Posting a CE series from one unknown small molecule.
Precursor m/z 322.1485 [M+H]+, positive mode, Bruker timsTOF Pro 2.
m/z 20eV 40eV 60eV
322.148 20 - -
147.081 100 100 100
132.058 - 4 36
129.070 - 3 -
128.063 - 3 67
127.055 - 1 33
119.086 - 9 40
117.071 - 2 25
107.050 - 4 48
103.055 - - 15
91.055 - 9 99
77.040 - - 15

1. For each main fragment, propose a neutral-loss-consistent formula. 147.081 C10H11O+; 132.058 C9H8O+; 128.063 C10H8+; 127.055 C10H7+; 119.086 C9H11+; 117.071 C9H9+; 107.050 C7H7O+; 103.055 C8H7+
2. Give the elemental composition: C17H23NO3S
3. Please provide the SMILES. O=S1(=O)CCC(N(CCc2ccc3c(c2)CCO3)C2CC2)C1
4. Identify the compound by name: 3-{cyclopropyl[2-(2,3-dihydro-1-benzofuran-5-yl)ethyl]amino}-1lambda6-thiolane-1,1-dione
